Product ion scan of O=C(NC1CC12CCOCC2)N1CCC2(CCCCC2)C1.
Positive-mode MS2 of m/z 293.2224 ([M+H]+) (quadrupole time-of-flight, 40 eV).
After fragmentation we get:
above 30% of base peak	81.0705 [C6H9+] 166.1235 [C10H16NO+]
5-30%	79.0549 [C6H7+] 86.0606 [C4H8NO+] 95.0862 [C7H11+] 121.1020 [C9H13+] 123.1175 [C9H15+] 138.1289 [C9H16N+]
below 5%	93.0704 [C7H9+] 109.1018 [C8H13+] 110.0973 [C7H12N+] 148.1126 [C10H14N+]
Ion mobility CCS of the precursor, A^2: 174.6
